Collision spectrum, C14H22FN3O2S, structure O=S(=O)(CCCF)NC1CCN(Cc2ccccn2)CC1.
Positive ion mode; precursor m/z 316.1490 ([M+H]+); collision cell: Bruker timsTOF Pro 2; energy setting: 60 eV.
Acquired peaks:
68.0506 4 C4H6N+
78.0346 3
80.0503 15
82.0658 14 C5H8N+
92.0502 100
93.0578 60 C6H7N+
96.0814 5 C6H10N+
97.0768 3 C5H9N2+
106.0660 5
111.0924 40 C6H11N2+
117.0576 14 C8H7N+
118.0647 8 C8H8N+
119.0610 3
121.0770 22
130.0655 10 C9H8N+
131.0722 6 C9H9N+
132.0809 4 C9H10N+
133.0763 4 C8H9N2+
143.0739 5
144.0806 8 C10H10N+
